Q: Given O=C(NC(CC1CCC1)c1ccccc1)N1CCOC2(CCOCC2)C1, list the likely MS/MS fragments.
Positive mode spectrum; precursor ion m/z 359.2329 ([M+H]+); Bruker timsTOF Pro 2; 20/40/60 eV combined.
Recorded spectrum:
> 65.039: 2
> 67.054: 3
> 79.055: 4
> 81.070: 7
> 91.055: 100
> 97.065: 16
> 115.055: 3
> 117.070: 14
> 140.107: 2
> 158.118: 56
> 201.124: 17
> 359.234: 63
Ion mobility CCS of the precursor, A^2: 191.9
